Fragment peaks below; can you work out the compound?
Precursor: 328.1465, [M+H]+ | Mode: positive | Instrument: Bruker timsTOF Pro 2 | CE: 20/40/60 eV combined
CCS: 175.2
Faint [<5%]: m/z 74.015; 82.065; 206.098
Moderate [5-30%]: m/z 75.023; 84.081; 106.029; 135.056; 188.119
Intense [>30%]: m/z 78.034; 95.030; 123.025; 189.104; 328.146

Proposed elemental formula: C18H18FN3O2. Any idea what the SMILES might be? O=C(NC1CCN(C(=O)c2ccccn2)CC1)c1ccc(F)cc1.
